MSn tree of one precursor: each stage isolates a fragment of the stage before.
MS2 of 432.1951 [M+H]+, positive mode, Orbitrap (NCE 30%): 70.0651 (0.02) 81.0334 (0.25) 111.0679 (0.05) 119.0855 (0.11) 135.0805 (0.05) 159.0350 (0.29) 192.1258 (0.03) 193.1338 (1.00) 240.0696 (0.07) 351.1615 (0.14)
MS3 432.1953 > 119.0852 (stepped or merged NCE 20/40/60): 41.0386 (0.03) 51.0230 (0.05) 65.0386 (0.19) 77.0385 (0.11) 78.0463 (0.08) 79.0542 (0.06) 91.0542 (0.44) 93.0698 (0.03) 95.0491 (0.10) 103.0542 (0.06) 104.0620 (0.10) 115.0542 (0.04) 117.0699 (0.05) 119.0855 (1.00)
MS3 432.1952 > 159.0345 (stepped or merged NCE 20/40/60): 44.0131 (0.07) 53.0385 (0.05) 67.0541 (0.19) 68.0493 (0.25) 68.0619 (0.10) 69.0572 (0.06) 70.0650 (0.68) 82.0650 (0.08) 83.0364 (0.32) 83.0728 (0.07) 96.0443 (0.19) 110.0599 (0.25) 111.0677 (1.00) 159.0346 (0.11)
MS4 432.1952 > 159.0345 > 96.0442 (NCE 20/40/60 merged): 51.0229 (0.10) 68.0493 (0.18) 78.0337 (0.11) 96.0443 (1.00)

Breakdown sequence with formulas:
C22H30N3O4S+ -(C16H21N2O2)-> C6H9NO2S+ -(CH3OS)-> C5H6NO+
- Formula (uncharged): C22H29N3O4S
- Structure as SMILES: O=C(C[S+]([O-])Cc1ccco1)NCC=CCOc1cc(CN2CCCCC2)ccn1
- Compound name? lafutidine
